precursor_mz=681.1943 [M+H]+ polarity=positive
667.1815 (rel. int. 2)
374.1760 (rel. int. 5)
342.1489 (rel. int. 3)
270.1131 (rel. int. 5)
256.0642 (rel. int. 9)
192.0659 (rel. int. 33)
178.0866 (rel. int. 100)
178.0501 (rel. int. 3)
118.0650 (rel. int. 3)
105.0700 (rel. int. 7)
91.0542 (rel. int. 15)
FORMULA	C34H36N2O9S2
SMILES	COC(=O)CN(c1ccc(CN(c2ccc(OCc3ccc(C)cc3)c(C(=O)OC)c2)S(=O)(=O)Cc2ccccc2)cc1)S(C)(=O)=O
NAME	PTP1B-IN-2
INSTRUMENT	Orbitrap ID-X
COLLISION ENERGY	NCE 20%
